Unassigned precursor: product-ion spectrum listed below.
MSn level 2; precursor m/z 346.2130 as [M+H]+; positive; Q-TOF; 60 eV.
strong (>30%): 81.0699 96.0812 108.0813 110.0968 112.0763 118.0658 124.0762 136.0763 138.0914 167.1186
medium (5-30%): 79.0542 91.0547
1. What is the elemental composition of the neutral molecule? C19H27N3O3
2. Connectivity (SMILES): C1CN(CC(=O)N2CCCc3ccccc32)CC(O)(CC(=O)NC)C1
